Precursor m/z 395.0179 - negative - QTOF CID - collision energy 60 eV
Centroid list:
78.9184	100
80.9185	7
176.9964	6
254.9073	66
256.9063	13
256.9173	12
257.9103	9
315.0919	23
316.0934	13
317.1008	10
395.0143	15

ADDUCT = [M-H]-
NEUTRAL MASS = 396.0240
PRECURSOR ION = C17H17BrClN2O2-
FRAGMENTS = 316.0934 C17H17ClN2O2-; 254.9073 C9H3BrClNO-; 176.9964 C9H4ClNO-; 78.9184 Br-
NEUTRAL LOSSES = Br (a bromine radical) to 316.0934
DIAGNOSTIC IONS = 78.9184 = bromide
FORMULA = C17H18BrClN2O2
RDBE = 9
GROUPS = amide, benzene ring, pyridine, aryl chloride, aryl bromide
SMILES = CC1CCCN(C(=O)c2c[nH]c3c(Cl)cc(Br)cc3c2=O)CC1
